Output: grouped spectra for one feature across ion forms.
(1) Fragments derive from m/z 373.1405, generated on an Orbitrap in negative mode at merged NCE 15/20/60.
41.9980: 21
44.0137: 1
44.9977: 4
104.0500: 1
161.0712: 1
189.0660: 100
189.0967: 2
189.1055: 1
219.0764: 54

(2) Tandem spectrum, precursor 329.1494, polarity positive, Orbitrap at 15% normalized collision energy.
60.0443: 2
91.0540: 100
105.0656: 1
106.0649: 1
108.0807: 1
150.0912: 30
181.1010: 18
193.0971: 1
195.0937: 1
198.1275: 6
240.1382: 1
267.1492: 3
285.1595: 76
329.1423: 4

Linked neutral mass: 328.1423 from 373.1405 as [M+HCOO]-, 328.1421 from 329.1494 as [M+H]+
Provide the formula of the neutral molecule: C18H20N2O4. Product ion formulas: from the [M+H]+ precursor, 285.1595 C17H21N2O2+, 150.0912 C9H12NO+, 91.0540 C7H7+. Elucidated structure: O=C(NC(CO)C(=O)NCc1ccccc1)OCc1ccccc1.
